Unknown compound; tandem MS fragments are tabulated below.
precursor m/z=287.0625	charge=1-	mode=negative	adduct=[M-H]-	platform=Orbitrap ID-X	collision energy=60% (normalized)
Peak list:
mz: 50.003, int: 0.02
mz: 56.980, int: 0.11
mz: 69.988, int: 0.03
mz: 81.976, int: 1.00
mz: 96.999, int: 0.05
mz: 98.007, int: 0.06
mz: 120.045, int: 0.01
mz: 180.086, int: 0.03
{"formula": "C12H17ClN2O2S", "smiles": "C1CC(CC)(C(=O)O)CCN1Cc1ncc(Cl)s1", "name": "1-[(5-chloro-1,3-thiazol-2-yl)methyl]-4-ethylpiperidine-4-carboxylic acid"}
